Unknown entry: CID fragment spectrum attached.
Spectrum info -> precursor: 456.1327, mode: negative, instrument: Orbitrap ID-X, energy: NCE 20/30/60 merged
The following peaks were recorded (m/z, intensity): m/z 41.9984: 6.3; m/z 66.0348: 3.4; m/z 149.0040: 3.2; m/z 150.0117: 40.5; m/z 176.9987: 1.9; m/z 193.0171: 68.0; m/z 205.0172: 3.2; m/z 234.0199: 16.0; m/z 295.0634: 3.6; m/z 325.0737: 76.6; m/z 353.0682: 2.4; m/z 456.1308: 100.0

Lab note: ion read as [M-H]-, so M = 456.1327 + 1.0073 = 457.1400 Da.
For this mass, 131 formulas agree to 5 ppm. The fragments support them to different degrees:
C20H26F2N3O3PS -0.2 ppm, 92%
C21H20FN5O6 +0.5 ppm, 99%
C22H24N3O6P -0.6 ppm, 100%
C23H24ClN3O5 -1.0 ppm, 100%
C17H25ClN7O4P +1.2 ppm, 93%
The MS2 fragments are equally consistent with C23H24ClN3O5 and with C22H24N3O6P; C23H24ClN3O5 is the formula (-1.0 ppm, RDBE 13).
Going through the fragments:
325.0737 C18H14ClN2O2-, loss of C5H9NO3
295.0634 C17H12ClN2O-, loss of C6H11NO4
193.0171 C9H6ClN2O-, loss of C14H17NO4
150.0117 C8H5ClN-, loss of C15H18N2O5
41.9984 CNO-, loss of C22H23ClN2O4; cyanate
Substructures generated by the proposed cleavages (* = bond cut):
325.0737 *C(O)C(Cc1ccccc1)NC(=O)c1cc2cc(Cl)ccc2[nH]1
295.0634 *C(Cc1ccccc1)NC(=O)c1cc2cc(Cl)ccc2[nH]1
193.0171 *NC(=O)c1cc2cc(Cl)ccc2[nH]1
150.0117 *c1cc2cc(Cl)ccc2[nH]1
The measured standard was Ingliforib (C23H24ClN3O5), SMILES c1ccc(CC(NC(=O)c2cc3cc(Cl)ccc3[nH]2)C(O)C(=O)N2CC(O)C(O)C2)cc1.
